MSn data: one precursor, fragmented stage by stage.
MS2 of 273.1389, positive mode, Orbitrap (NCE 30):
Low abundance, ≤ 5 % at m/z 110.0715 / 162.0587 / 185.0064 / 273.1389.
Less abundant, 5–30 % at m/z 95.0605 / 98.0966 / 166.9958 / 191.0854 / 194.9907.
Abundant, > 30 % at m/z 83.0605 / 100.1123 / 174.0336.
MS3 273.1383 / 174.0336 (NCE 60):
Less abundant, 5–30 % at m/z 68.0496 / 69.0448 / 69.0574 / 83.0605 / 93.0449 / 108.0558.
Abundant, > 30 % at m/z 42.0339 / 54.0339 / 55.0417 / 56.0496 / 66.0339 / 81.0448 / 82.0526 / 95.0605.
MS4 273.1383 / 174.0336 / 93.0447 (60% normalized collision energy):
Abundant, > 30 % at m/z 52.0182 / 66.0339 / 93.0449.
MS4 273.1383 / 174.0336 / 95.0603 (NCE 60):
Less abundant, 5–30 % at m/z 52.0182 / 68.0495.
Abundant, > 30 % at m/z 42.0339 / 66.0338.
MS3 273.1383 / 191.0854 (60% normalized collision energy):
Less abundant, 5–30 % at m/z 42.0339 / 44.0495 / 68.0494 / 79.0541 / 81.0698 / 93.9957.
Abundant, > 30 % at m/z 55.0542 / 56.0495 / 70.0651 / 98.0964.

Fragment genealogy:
C11H21N4O2S+, minus C6H13N gives C5H8N3O2S+, minus H3NO2S gives C5H5N2+
C11H21N4O2S+, minus C6H13N gives C5H8N3O2S+, minus HNO2S gives C5H7N2+
C11H21N4O2S+, minus C4H6N2 gives C7H15N2O2S+
adduct: [M+H]+
formula: C11H20N4O2S
smiles: Cc1[nH]ncc1CNS(=O)(=O)N1CCCCC1C
